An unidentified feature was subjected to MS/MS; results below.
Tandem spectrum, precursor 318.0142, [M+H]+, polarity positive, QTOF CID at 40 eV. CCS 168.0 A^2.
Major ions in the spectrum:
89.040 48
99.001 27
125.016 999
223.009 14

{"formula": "C11H12ClN3O2S2", "name": "2-{[(2-chlorophenyl)methyl]amino}-4-methyl-1,3-thiazole-5-sulfonamide", "smiles": "Cc1nc(NCc2ccccc2Cl)sc1S(N)(=O)=O"}
